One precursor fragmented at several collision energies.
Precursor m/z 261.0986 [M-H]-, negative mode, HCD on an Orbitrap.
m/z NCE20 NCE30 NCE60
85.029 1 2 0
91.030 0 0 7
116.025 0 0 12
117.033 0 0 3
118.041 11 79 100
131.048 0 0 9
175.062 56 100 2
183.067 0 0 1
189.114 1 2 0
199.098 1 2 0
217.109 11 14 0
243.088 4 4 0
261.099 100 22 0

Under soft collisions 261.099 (C12H13N4O3-) leads; under hard collisions 118.041 (C6H4N3-) leads.
Fragments	217.109 C11H13N4O-, 175.062 C8H7N4O-, 118.041 C6H4N3-, 116.025 C6H2N3-
Formula	C12H14N4O3
Smiles	CN(CCCC(=O)O)C(=O)c1ncnc2[nH]ccc12
